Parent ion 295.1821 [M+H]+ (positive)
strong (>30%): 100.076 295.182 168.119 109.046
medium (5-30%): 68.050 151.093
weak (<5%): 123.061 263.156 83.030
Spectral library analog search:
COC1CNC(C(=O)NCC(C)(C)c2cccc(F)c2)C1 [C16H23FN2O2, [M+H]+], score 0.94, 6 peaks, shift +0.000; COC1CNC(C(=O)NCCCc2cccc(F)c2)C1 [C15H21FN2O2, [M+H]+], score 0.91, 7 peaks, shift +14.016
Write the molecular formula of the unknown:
C16H23FN2O2
Can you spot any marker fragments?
109.046 = fluorobenzyl
Resolved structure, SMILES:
COC1CNC(C(=O)NCC(C)(C)c2ccccc2F)C1
Which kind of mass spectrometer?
Bruker timsTOF Pro 2
CE:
stepped 20/40/60 eV
Collision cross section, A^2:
170.4
